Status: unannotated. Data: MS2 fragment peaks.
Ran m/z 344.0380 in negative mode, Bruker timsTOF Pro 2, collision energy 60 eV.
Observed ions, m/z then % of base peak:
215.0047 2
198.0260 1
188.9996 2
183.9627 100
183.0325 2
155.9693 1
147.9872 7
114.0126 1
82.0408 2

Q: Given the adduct [M-H]-, what is the neutral mass? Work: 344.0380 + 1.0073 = 345.0453 Da.
Accurate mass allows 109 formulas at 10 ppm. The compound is C15H12ClN5OS (+0.5 ppm, 12 rings plus double bonds).
Product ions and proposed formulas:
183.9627 C7H3ClNOS-, loss of C8H8N4
147.9872 C7H2NOS-, loss of C8H9ClN4
Best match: Cn1cnnc1Sc1ccc(NC(=O)c2ccccn2)cc1Cl [C15H12ClN5OS]
